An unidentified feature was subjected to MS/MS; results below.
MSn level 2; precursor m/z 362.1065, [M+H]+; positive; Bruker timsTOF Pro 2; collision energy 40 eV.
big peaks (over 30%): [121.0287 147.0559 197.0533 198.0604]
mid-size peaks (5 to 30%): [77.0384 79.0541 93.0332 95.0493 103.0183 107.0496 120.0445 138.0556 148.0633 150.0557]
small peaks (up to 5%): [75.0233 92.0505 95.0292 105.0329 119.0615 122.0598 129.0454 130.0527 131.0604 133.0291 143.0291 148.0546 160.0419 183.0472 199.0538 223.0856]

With [M+H]+ as the ion type, we get M = 362.1065 - 1.0073 = 361.0992.
Accurate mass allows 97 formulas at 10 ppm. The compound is C16H13F2N5O3 (+1.6 ppm, 12 rings plus double bonds).
Subformula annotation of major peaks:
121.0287 C7H5O2+, loss of C9H9F2N5O
120.0445 C7H6NO+, loss of C9H8F2N4O2
107.0496 C7H7O+, loss of C9H7F2N5O2
103.0183 C7H3O+, loss of C9H11F2N5O2
95.0493 C6H7O+, loss of C10H7F2N5O2
95.0292 C6H4F+, loss of C10H10FN5O3
93.0332 C6H5O+, loss of C10H9F2N5O2
79.0541 C6H7+, loss of C10H7F2N5O3
77.0384 C6H5+, loss of C10H9F2N5O3; phenyl
Everything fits NC(=O)c1ccc(OCc2nnnn2-c2ccc(OC(F)F)cc2)cc1, a C16H13F2N5O3 molecule.
